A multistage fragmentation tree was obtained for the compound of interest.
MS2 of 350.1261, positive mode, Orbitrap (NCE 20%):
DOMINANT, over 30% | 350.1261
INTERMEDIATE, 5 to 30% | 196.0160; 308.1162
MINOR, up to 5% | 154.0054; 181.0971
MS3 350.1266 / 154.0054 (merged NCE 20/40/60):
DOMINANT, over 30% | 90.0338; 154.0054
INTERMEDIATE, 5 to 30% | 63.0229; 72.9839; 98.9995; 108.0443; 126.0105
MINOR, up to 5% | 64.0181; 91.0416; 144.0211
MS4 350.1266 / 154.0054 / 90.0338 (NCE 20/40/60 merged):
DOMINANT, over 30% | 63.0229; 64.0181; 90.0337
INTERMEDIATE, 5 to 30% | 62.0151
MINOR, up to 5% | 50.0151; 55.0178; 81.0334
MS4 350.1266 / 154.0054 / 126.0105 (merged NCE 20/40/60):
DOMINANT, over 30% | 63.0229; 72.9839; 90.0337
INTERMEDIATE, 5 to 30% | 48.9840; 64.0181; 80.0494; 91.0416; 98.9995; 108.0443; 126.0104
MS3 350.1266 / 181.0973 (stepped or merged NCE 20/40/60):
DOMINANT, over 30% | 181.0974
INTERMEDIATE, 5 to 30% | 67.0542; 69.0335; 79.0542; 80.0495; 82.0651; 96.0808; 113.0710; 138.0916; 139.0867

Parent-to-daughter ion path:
C17H21ClN3O3+, minus C10H16N2O2 gives C7H5ClNO+, minus CHClO gives C6H4N+
C17H21ClN3O3+, minus C10H16N2O2 gives C7H5ClNO+, minus CO gives C6H5ClN+
C17H21ClN3O3+, minus C8H8ClNO gives C9H13N2O2+
Adduct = [M+H]+
Formula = C17H20ClN3O3
Smiles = C(C)(=O)Nc1ccc(C(=O)N2CCC3(CC2)CNC(=O)C3)cc1Cl
